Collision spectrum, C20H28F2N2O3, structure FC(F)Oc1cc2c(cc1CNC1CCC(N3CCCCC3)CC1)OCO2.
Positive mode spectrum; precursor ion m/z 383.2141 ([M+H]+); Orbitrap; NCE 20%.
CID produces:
M/Z,norm. int.
166.159,4
181.170,3
201.036,60
298.125,26
383.214,100
